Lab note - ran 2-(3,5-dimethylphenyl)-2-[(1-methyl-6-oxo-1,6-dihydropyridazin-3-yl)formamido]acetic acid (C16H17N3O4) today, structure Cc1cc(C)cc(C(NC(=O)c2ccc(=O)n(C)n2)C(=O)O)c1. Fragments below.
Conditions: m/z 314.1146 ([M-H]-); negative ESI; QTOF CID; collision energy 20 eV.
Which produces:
mz,intensity
109.0387,26
139.0517,59
213.1034,533
227.1182,999
239.0841,175
270.1181,97
270.1256,633
